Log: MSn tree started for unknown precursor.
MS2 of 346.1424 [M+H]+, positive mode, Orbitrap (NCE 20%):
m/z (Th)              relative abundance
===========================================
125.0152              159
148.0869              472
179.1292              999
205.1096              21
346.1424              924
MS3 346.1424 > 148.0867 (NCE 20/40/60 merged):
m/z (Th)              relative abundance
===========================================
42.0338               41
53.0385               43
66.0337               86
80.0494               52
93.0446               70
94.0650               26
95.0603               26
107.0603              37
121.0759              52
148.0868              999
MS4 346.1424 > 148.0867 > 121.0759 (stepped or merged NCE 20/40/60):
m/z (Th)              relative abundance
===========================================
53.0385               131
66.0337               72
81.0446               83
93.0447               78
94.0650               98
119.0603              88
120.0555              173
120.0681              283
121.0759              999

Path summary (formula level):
C17H21ClN5O+ -(C9H11ClN2O)-> C8H10N3+ -(CHN)-> C7H9N2+
Provide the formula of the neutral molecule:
C17H20ClN5O
Q: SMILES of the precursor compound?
Cc1ccc(N2CC(N(C)C(=O)NCc3ccc(Cl)cc3)C2)nn1
